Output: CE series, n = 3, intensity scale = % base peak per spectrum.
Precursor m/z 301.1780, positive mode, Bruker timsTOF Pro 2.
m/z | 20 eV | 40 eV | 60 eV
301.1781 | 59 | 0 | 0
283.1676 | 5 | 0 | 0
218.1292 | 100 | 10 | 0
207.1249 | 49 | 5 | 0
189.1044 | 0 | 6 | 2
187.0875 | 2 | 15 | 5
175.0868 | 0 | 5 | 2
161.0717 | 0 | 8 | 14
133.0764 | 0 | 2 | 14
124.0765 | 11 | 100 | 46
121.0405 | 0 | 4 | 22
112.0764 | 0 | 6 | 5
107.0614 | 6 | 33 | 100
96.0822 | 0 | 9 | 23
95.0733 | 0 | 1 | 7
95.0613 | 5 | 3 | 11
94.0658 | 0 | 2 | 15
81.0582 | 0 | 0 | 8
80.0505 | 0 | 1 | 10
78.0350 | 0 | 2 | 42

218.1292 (C12H16N3O+) rules the low-energy spectrum, and 107.0614 (C6H7N2+) rules the high-energy one.
Adduct: [M+H]+
Fragments: 218.1292 C12H16N3O+; 207.1249 C10H15N4O+; 187.0875 C11H11N2O+; 161.0717 C9H9N2O+; 133.0764 C8H9N2+; 124.0765 C7H10NO+; 121.0405 C6H5N2O+; 107.0614 C6H7N2+
Formula: C15H20N6O
Smiles: Cn1ncnc1CN1CCCC(C(=O)Nc2ccccn2)C1
